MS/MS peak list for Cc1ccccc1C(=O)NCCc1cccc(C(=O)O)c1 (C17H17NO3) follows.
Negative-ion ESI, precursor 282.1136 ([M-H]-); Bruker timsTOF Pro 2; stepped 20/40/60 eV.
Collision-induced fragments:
[282.1143,1.000] = C17H16NO3-,
[238.1238,0.797] = C16H16NO-,
[91.0559,0.240] = C7H7-,
[134.0611,0.210] = C8H8NO-,
[116.0501,0.024] = C8H6N-
